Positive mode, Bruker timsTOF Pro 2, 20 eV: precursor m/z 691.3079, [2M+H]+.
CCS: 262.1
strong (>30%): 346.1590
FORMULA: C18H23N3O2S
